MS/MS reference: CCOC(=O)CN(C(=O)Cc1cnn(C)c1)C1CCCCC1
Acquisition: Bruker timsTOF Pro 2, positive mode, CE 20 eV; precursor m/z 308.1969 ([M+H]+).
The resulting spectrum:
strong (>30%): 186.1491 [C10H20NO2+] 226.1189 [C10H16N3O3+] 308.1970 [C16H26N3O3+]
medium (5-30%): 95.0609 [C5H7N2+] 104.0711 [C4H10NO2+] 123.0557 [C6H7N2O+] 180.0772 [C8H10N3O2+] 262.1557 [C14H20N3O2+]
